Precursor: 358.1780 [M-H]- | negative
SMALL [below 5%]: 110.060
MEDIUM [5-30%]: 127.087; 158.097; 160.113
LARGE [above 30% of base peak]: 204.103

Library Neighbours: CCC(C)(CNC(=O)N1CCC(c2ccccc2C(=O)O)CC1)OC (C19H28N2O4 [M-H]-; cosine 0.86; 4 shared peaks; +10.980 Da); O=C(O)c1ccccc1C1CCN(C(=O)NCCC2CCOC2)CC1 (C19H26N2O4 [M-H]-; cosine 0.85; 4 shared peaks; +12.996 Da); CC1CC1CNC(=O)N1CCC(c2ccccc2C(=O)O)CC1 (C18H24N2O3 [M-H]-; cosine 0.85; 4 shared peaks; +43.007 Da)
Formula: C19H25N3O4
Name: rac-2-(1-{[(1R,3S)-3-carbamoylcyclopentyl]carbamoyl}piperidin-4-yl)benzoic acid
Smiles: NC(=O)C1CCC(NC(=O)N2CCC(c3ccccc3C(=O)O)CC2)C1
Instrument: Bruker timsTOF Pro 2
Collision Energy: 40 eV
Ccs: 182.3
